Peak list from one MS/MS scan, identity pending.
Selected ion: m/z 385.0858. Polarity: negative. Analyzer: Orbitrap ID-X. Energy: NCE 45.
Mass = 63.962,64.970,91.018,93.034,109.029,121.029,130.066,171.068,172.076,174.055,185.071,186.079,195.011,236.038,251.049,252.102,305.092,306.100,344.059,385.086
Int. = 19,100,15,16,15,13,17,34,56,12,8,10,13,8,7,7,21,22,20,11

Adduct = [M-H]-
Neutral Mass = 386.0936
Precursor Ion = C19H17N2O5S-
Fragments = 172.076 C11H10NO-; 130.066 C9H8N-; 121.029 C7H5O2-; 109.029 C6H5O2-; 93.034 C6H5O-; 91.018 C6H3O-; 64.970 HO2S-; 63.962 O2S-
Formula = C19H18N2O5S
Rdbe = 12
Groups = sulfonamide, benzene ring
Smiles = Cc1noc(C)c1-c1ccc(S(=O)(=O)NCc2ccc3c(c2)OCO3)cc1
Name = N-[(2H-1,3-BENZODIOXOL-5-YL)METHYL]-4-(3,5-DIMETHYL-1,2-OXAZOL-4-YL)BENZENE-1-SULFONAMIDE
